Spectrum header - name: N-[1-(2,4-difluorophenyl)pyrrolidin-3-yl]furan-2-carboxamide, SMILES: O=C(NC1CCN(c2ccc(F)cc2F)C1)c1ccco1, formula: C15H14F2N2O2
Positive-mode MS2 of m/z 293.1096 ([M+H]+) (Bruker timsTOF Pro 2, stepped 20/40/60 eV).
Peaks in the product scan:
>30% at m/z 95.0131	140.0310	182.0781	293.1104.
5-30% at m/z 113.0202	120.0248	142.0468	180.0624.
<5% at m/z 127.0357	148.0313	154.0466	162.0715	164.0709	166.0465	275.0995.
Collision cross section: 161.1
